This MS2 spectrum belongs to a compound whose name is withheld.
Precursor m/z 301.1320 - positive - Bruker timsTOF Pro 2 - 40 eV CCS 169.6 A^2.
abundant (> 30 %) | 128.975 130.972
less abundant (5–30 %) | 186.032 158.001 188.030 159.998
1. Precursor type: [M+H]+
2. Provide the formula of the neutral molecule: C14H21ClN2O3
3. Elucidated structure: CC1CN(CCCNC(=O)c2ccc(Cl)o2)CC(C)O1
4. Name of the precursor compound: 5-chloro-N-[3-(2,6-dimethylmorpholin-4-yl)propyl]furan-2-carboxamide
